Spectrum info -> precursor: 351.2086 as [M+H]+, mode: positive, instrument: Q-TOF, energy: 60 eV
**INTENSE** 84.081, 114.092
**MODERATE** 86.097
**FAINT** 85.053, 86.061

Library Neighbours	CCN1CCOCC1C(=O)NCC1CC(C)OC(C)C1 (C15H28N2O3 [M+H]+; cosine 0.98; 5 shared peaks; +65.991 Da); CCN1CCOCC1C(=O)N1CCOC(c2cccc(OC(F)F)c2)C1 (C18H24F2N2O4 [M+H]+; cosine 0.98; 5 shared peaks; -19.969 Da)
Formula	C19H27FN2O3
Fragments	114.092 C6H12NO+; 86.097 C5H12N+; 86.061 C4H8NO+; 84.081 C5H10N+
Smiles	CCN1CCOCC1C(=O)N1CCC(O)(Cc2cccc(F)c2)CC1
